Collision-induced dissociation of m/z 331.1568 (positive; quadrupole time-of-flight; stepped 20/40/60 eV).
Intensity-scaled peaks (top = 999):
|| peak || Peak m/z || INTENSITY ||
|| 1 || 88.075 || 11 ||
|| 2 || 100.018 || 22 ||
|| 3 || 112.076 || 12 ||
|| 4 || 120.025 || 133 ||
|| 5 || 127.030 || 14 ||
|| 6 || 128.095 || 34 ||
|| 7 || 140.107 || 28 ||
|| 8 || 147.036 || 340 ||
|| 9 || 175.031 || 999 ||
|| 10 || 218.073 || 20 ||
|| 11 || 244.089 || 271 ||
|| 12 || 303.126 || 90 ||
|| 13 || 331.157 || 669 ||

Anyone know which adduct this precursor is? [M+H]+
Suggest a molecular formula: C17H19FN4O2
SMILES: O=C(c1cc2nccnc2cc1F)N1CCC(N2CCOCC2)C1
Name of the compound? 6-fluoro-7-[3-(morpholin-4-yl)pyrrolidine-1-carbonyl]quinoxaline
